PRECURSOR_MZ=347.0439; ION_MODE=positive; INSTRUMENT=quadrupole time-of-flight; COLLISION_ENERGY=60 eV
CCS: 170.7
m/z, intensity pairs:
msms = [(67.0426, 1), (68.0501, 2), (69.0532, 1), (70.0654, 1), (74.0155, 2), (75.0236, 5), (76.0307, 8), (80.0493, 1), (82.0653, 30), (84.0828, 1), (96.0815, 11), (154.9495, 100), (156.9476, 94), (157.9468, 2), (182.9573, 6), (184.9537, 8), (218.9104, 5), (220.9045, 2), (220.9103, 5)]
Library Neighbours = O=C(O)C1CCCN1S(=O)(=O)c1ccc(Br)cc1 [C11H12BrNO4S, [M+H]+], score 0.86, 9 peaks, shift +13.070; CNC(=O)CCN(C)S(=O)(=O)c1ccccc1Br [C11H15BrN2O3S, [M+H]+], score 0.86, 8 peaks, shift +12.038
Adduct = [M+H]+
Formula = C13H19BrN2O2S
Smiles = CNCC1CCCN(S(=O)(=O)c2ccc(Br)cc2)C1
